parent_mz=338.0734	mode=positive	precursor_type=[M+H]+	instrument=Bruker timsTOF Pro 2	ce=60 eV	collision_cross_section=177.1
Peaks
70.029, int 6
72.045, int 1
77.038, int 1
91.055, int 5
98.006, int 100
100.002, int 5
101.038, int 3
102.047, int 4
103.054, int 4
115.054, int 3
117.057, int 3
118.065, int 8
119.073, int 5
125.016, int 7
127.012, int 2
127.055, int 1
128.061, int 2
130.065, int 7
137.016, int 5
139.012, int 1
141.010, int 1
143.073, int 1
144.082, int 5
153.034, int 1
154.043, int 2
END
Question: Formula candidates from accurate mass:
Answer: C11H17FN3O4PS (-0.1 ppm), C15H16ClN3O2S (+2.8 ppm), C12H20ClN3O2S2 (-7.2 ppm); 96 CHNOPSFCl formulas within 10 ppm
Question: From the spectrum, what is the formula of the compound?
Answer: C15H16ClN3O2S
Question: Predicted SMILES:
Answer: O=C(NCc1nccs1)N1CCOC(c2ccccc2Cl)C1
Question: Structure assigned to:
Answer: 2-(2-chlorophenyl)-N-[(1,3-thiazol-2-yl)methyl]morpholine-4-carboxamide
